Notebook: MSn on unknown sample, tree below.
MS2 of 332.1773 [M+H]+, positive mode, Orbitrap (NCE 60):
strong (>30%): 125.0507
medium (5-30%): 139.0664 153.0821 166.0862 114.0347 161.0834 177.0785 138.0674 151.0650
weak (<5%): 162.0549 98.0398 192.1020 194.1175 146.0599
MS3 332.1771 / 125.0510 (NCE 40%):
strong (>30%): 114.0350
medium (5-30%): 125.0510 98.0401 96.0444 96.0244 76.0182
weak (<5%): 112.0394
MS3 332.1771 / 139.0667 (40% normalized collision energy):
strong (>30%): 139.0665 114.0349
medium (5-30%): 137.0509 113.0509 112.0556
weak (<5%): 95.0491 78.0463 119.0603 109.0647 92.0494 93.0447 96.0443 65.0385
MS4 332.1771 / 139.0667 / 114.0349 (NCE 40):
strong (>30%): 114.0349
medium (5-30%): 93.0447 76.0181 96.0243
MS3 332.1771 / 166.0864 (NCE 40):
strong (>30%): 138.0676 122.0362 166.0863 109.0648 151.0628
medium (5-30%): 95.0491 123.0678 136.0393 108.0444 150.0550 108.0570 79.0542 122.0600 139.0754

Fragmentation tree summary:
C18H23FN3O2+, minus C12H17NO2 gives C6H6FN2+
C18H23FN3O2+, minus C11H15NO2 gives C7H8FN2+
C18H23FN3O2+, minus C9H11FN2 gives C9H12NO2+
{"formula": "C18H22FN3O2", "smiles": "COc1cc(OC)cc(N2CCCN(c3cccc(F)n3)CC2)c1"}
